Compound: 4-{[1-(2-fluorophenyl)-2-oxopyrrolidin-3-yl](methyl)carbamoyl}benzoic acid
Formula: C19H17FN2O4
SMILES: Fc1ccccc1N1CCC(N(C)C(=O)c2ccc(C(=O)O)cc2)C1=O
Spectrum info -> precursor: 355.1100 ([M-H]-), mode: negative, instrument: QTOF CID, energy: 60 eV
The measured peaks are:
77.0406; I=999
90.0337; I=38 (C6H4N-)
95.0301; I=131 (C6H4F-)
110.0410; I=369 (C6H5FN-)
116.0500; I=480 (C8H6N-)
119.0505; I=87 (C8H7O-)
130.0672; I=37
133.0668; I=54
134.0415; I=39 (C8H5FN-)
134.0592; I=132
142.0662; I=119 (C10H8N-)
145.0322; I=45
146.0415; I=182 (C9H5FN-)
159.0418; I=60
173.0465; I=57
189.0489; I=35 (C10H6FN2O-)
CCS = 190.6
